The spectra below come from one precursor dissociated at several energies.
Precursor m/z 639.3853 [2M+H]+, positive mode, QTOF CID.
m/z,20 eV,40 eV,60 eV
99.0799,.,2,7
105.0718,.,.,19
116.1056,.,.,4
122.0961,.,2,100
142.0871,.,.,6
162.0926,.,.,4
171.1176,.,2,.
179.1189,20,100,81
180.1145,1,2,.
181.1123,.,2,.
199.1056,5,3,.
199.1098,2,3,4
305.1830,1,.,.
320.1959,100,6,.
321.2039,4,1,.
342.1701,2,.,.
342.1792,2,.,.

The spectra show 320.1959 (C17H26N3O3+) as the strongest signal at low energy, with 122.0961 (C8H12N+) taking its place at high energy.
Formula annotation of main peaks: 320.1959 C17H26N3O3+; 179.1189 C10H15N2O+; 122.0961 C8H12N+; 105.0718 C8H9+. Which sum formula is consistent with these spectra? C17H25N3O3. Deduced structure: CC(NC(=O)NCC(=O)NCCc1ccccc1)C1CCCO1.
